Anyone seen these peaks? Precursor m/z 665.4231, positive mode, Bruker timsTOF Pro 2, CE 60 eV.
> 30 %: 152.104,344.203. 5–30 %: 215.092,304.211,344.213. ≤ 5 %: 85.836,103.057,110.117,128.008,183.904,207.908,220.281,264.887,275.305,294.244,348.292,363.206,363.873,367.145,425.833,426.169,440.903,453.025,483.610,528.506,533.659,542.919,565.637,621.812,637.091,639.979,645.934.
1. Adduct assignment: [2M+Na]+
2. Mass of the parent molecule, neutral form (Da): 321.2165
3. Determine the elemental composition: C16H27N5O2
4. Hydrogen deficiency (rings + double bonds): 6
5. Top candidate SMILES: Cc1cc(CNC(=O)N2CCCC2C(C)(C)O)nc(N(C)C)n1
